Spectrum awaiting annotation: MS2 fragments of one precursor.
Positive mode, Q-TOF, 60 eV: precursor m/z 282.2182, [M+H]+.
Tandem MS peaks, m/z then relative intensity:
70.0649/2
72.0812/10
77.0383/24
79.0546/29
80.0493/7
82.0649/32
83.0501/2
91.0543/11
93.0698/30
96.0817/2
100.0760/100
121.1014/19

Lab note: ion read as [M+H]+, so M = 282.2182 - 1.0073 = 281.2109 Da.
For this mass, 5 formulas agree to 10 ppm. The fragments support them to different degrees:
C8H27N9S -0.3 ppm, 42%
C15H27N3O2 +2.1 ppm, 100%
C10H28ClN7 +5.2 ppm, 4%
C8H24FN9O +7.6 ppm, 49%
Looks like C15H27N3O2 is the answer: fragments fit, +2.1 ppm, RDBE 4.
Can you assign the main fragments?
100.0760 C5H10NO+, loss of C10H18N2O
93.0698 C7H9+, loss of C8H19N3O2
82.0649 C5H8N+, loss of C10H20N2O2
79.0546 C6H7+, loss of C9H21N3O2
77.0383 C6H5+, loss of C9H23N3O2
Q: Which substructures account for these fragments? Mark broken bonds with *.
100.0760 *C1NCCOC1C
Conclusion: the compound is CC1OCCNC1C(=O)NC1C2CCCC1CC(N)C2, formula C15H27N3O2.
